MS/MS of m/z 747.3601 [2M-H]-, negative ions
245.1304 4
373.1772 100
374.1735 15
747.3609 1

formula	C20H26N2O5
precursor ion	C40H51N4O10-
rdbe	9
smiles	O=C(Cc1ccccc1)N1CCCC(C(=O)N2CCC(O)(C(=O)O)CC2)C1
name	4-hydroxy-1-[1-(2-phenylacetyl)piperidine-3-carbonyl]piperidine-4-carboxylic acid
instrument	Bruker timsTOF Pro 2
collision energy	20/40/60 eV combined
ccs	270.6
